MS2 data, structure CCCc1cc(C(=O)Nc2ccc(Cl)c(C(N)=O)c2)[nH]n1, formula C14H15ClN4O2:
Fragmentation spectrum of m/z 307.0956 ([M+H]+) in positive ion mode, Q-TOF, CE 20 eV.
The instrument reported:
major (30-100%) | 137.0713
moderate (5-30%) | 290.0701 / 154.0058 / 307.0968
Collision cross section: 195.1
